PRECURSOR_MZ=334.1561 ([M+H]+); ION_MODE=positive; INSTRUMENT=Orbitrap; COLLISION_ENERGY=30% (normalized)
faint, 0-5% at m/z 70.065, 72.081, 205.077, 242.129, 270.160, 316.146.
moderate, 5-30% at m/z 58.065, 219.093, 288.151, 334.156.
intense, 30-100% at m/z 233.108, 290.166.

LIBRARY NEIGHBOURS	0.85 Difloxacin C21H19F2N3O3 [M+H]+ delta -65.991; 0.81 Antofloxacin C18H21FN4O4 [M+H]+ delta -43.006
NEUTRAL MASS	333.1489
FORMULA	C17H20FN3O3
PRECURSOR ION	C17H21FN3O3+
NEUTRAL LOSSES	CO2 (carbon dioxide) to 290.166, CH2O2 (formic acid (or H2O + CO)) to 288.151
RDBE	9
CLASS	Organoheterocyclic compounds > Quinolines and derivatives > Quinoline carboxylic acids
SMILES	CCn1cc(C(=O)O)c(=O)c2cc(F)c(N3CCN(C)CC3)cc21
NAME	Pefloxacin
